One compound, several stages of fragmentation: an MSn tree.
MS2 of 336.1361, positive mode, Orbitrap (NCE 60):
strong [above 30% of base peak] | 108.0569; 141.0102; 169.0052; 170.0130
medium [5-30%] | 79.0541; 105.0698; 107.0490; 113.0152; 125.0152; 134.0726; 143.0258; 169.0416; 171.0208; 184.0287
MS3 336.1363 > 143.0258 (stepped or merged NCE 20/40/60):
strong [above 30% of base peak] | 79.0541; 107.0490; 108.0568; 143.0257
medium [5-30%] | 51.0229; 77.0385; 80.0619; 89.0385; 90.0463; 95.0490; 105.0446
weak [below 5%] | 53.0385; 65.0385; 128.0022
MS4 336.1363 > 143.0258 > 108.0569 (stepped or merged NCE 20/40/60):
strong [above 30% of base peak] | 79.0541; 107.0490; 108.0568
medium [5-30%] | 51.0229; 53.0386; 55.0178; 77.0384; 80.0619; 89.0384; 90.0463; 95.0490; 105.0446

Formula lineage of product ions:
C18H23ClNO3+ -(C11H15NO2)-> C7H8ClO+ -(Cl)-> C7H8O+
Question: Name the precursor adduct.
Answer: [M+H]+
Question: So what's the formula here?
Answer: C18H22ClNO3
Question: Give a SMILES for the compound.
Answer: CCOc1c(CNCC(O)c2ccccc2)cc(Cl)cc1OC
